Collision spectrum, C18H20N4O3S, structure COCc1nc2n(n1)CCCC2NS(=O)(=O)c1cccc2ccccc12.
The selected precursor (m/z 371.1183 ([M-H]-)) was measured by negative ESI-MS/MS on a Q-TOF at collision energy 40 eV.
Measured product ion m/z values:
strong (>30%): 112.0520 [C4H6N3O-] 206.0279 [C10H8NO2S-]
medium (5-30%): 80.0257 [C3H2N3-] 127.0545 142.0660 179.0933 [C8H11N4O-] 371.1162 [C18H19N4O3S-]
weak (<5%): 191.0167 [C10H7O2S-]
CCS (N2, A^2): 183.8
